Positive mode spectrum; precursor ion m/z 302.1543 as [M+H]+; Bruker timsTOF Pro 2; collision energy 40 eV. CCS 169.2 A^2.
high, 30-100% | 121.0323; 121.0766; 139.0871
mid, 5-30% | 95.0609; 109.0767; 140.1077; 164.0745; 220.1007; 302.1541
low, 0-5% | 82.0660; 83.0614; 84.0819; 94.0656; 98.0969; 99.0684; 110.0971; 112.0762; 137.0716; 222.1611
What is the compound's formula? C13H23N3O3S
Predicted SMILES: C(CN1CCOC(Cn2cc(C)cn2)C1)CS(C)(=O)=O
Identify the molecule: 4-(3-methanesulfonylpropyl)-2-[(4-methyl-1H-pyrazol-1-yl)methyl]morpholine
